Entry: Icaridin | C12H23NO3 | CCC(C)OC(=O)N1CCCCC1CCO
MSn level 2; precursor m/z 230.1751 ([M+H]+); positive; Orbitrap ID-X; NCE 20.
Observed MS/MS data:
130.1226:1.00  156.1020:0.07  174.1127:0.03  112.1121:0.02
